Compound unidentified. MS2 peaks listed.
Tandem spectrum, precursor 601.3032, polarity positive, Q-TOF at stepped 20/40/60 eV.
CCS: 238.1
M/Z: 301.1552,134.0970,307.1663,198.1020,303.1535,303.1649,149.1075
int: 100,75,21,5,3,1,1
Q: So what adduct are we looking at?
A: [2M+H]+
Q: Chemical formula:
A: C17H20N2O3
Q: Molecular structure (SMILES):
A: CN(Cc1cccc(N(C)C)c1)C(=O)c1cc(O)cc(O)c1
Q: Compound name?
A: N-{[3-(dimethylamino)phenyl]methyl}-3,5-dihydroxy-N-methylbenzamide
